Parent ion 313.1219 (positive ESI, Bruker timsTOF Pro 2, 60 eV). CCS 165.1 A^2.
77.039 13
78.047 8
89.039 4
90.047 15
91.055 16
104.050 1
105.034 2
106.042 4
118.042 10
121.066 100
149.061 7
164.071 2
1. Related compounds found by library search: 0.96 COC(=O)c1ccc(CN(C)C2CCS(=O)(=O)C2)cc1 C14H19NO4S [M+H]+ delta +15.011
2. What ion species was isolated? [M+H]+
3. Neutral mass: 312.1144
4. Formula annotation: C14H20N2O4S
5. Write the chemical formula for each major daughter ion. 121.066 C8H9O+, 118.042 C8H6O+, 91.055 C7H7+, 90.047 C7H6+, 77.039 C6H5+
6. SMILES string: COC(=O)c1ccc(CNS(=O)(=O)N2CCCC2C)cc1
